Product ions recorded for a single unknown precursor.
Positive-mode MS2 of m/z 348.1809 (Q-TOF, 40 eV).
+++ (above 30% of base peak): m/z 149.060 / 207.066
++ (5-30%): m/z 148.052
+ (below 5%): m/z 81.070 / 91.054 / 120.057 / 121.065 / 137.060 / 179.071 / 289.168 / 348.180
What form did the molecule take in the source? [M+H]+. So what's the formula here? C19H25NO5. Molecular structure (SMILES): Cc1cc(C(=O)N2CCOC3CCCCC32)cc(C)c1OCC(=O)O.
